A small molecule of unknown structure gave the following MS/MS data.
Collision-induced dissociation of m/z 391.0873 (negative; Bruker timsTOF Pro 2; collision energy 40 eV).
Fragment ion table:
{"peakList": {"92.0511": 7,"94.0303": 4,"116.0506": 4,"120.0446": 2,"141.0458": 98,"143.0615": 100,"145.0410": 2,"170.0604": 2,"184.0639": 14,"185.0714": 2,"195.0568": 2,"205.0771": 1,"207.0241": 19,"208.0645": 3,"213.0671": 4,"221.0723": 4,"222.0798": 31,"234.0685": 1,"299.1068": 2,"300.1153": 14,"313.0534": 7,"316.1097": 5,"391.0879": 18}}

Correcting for [M-H]-, the parent compound comes out at 391.0873 + 1.0073 = 392.0946 Da.
Only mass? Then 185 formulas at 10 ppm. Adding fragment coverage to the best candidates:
C12H18ClFN8O2S -0.1 ppm, 100%
C11H18FN8O3PS +0.4 ppm, 100%
C20H16N4O3S +0.7 ppm, 100%
C10H14F2N10O3S +1.7 ppm, 100%
Parsimony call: C20H16N4O3S (+0.7 ppm, RDBE 15) beats C10H14F2N10O3S, which covers the fragments equally but needs more heteroatom kinds.
Major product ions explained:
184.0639 C11H8N2O-, loss of C9H7N2O2S
143.0615 C9H7N2-, loss of C11H8N2O3S
141.0458 C9H5N2-, loss of C11H10N2O3S
94.0303 C5H4NO-, loss of C15H11N3O2S
92.0511 C6H6N-, loss of C14H9N3O3S
These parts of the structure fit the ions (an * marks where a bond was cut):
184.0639 *Nc1ccc(Oc2ccncc2)cc1
143.0615 *c1cnn(-c2ccccc2)c1
141.0458 *c1cnn(-c2ccccc2)c1
94.0303 *Oc1ccncc1
The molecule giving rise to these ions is O=S(=O)(Nc1ccc(Oc2ccncc2)cc1)c1cnn(-c2ccccc2)c1 (C20H16N4O3S).
